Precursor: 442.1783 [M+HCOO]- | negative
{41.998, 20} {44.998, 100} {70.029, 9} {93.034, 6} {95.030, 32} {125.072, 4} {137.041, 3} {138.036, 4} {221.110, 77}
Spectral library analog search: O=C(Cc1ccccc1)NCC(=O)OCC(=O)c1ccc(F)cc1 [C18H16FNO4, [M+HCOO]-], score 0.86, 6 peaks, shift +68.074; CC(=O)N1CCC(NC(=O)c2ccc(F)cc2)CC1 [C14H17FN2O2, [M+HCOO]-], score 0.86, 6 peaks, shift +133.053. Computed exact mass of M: 397.1802. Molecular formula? C22H24FN3O3. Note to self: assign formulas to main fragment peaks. 221.110 C12H14FN2O-; 95.030 C6H4F-; 93.034 C6H5O-; 70.029 C3H4NO-; 41.998 CNO-. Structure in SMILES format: O=C(NC1CCN(C(=O)C2NCCOc3ccccc32)CC1)c1ccc(F)cc1. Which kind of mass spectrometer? Orbitrap ID-X. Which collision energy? NCE 60.
